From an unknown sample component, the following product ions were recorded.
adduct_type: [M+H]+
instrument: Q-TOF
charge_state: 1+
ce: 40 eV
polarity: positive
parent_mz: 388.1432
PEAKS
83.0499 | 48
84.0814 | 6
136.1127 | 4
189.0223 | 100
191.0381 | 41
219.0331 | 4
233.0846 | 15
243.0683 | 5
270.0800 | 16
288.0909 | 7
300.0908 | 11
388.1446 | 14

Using [M+H]+, the arithmetic 388.1432 - 1.0073 gives 387.1359 Da for M.
Mass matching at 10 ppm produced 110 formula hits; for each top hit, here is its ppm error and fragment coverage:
C10H25N7O5S2 +0.2 ppm, 98%
C17H25NO7S +1.9 ppm, 100%
C20H22ClN3O3 +2.5 ppm, 100%
C19H22N3O4P +2.9 ppm, 100%
Product-ion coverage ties C20H22ClN3O3 with C17H25NO7S; formula assigned as C20H22ClN3O3 (+2.5 ppm, RDBE 11).
Formulas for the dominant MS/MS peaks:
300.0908 C16H15ClN3O+, loss of C4H8O2
288.0909 C15H15ClN3O+, loss of C5H8O2
270.0800 C15H13ClN3+, loss of C5H10O3
219.0331 C11H8ClN2O+, loss of C9H15NO2
191.0381 C10H8ClN2+, loss of C10H15NO3
189.0223 C10H6ClN2+, loss of C10H17NO3
136.1127 C9H14N+, loss of C11H9ClN2O3
84.0814 C5H10N+, loss of C15H13ClN2O3
83.0499 C5H7O+, loss of C15H16ClN3O2
These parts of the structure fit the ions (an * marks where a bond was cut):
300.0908 *CN(CC(*)(C)C)C(=O)c1ccnc(-c2ccc(Cl)cc2)n1
288.0909 *N(CC(*)(C)C)C(=O)c1ccnc(-c2ccc(Cl)cc2)n1
219.0331 *C(=O)c1ccnc(-c2ccc(Cl)cc2)n1
191.0381 *c1ccnc(-c2ccc(Cl)cc2)n1
The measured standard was 9-[2-(4-chlorophenyl)pyrimidine-4-carbonyl]-7,7-dimethyl-2,6-dioxa-9-azaspiro[4.5]decane (C20H22ClN3O3), SMILES c1(-c2ccc(Cl)cc2)nccc(C(=O)N2CC(C)(C)OC3(CCOC3)C2)n1.
Without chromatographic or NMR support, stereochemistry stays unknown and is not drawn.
